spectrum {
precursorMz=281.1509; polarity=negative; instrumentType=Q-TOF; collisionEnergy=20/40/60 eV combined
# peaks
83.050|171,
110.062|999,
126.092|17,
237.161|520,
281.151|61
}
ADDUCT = [M-H]-
PRECURSOR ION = C14H21N2O4-
FORMULA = C14H22N2O4
RDBE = 5
SMILES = CC(C)(C)C(=O)N1CCN(C(=O)C2(C(=O)O)CC2)CC1
